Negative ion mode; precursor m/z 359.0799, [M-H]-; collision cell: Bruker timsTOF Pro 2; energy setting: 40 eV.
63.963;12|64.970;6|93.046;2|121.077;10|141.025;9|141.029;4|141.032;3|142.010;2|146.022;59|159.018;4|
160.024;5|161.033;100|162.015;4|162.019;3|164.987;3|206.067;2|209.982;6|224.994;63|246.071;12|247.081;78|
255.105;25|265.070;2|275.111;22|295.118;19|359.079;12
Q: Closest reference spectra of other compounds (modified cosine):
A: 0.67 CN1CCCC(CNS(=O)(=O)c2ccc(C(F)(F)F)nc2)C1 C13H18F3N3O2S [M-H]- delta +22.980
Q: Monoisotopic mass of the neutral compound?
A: 360.0868
Q: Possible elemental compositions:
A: C14H15F3N4O2S (+1.1 ppm), C9H19ClFN6O4P (-1.7 ppm), C11H14ClFN8O3 (+2.9 ppm); 125 CHNOPSFCl formulas within 10 ppm
Q: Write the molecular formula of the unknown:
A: C14H15F3N4O2S
Q: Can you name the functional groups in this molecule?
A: sulfonamide; pyridine; imidazole; trifluoromethyl
Q: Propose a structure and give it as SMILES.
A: O=S(=O)(NCc1cn2c(n1)CCCC2)c1ccc(C(F)(F)F)nc1
Q: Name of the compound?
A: N-({5H,6H,7H,8H-imidazo[1,2-a]pyridin-2-yl}methyl)-6-(trifluoromethyl)pyridine-3-sulfonamide
